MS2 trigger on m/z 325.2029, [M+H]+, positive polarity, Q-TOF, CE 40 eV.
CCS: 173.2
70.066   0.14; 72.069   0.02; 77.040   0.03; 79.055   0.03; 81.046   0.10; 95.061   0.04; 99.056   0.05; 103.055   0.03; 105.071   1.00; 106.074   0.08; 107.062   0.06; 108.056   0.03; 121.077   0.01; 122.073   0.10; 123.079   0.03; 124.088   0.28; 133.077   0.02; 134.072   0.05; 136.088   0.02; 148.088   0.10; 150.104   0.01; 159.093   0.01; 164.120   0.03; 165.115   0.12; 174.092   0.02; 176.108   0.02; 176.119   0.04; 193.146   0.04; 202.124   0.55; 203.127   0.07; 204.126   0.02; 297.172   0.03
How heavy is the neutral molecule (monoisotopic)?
324.1950
Predicted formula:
C19H24N4O
Fragment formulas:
202.124 C13H16NO+, 165.115 C8H13N4+, 124.088 C6H10N3+, 105.071 C8H9+, 70.066 C4H8N+
Diagnostic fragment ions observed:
70.066 = pyrrolinium (proline/pyrrolidine immonium)
Tentative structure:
Cc1ccc(CC(=O)N2CCC(N(C)Cc3ncccn3)C2)cc1
